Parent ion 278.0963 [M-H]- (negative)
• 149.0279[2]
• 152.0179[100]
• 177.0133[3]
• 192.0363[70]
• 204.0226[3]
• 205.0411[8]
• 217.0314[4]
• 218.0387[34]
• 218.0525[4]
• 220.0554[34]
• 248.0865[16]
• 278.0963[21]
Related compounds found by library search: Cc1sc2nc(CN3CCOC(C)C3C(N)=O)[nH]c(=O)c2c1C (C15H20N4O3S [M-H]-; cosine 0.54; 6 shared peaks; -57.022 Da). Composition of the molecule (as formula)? C13H17N3O2S. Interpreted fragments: 248.0865 C12H14N3OS-, 220.0554 C10H10N3OS-, 218.0525 C11H10N2OS-, 218.0387 C10H8N3OS-, 192.0363 C9H8N2OS-, 177.0133 C8H5N2OS-. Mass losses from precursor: CH2O (formaldehyde) to 248.0865. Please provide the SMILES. Cc1sc2nc(CN3CCOCC3)[nH]c(=O)c2c1C. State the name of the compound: 5,6-dimethyl-2-[(morpholin-4-yl)methyl]-3H,4H-thieno[2,3-d]pyrimidin-4-one. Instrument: Bruker timsTOF Pro 2. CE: 40 eV. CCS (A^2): 168.7.
